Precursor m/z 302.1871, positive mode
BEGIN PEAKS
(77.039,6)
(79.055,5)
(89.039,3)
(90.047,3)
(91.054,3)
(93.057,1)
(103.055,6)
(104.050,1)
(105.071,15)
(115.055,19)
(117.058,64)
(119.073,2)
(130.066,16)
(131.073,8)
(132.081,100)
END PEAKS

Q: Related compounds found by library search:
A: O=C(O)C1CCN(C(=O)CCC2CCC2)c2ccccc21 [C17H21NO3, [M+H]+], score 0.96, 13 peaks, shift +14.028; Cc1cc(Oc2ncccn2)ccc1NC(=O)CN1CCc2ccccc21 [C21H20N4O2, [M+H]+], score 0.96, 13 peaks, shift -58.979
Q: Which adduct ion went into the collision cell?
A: [M+H]+
Q: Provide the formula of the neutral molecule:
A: C17H23N3O2
Q: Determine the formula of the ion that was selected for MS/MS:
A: C17H24N3O2+
Q: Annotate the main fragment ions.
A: 132.081 C9H10N+, 131.073 C9H9N+, 130.066 C9H8N+, 117.058 C8H7N+, 115.055 C9H7+, 105.071 C8H9+, 103.055 C8H7+, 77.039 C6H5+
Q: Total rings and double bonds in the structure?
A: 8
Q: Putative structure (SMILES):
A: CC(=O)N1CCN(C(=O)CN2CCc3ccccc32)C(C)C1
Q: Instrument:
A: Bruker timsTOF Pro 2
Q: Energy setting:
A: 60 eV
